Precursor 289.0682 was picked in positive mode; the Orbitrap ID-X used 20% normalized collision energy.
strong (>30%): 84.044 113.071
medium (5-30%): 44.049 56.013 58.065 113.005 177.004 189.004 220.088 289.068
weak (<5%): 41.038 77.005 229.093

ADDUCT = [M+H]+
FORMULA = C11H16N2O3S2
SMILES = CCS(=O)(=O)c1ccc(CNC(=O)N2CCC2)s1
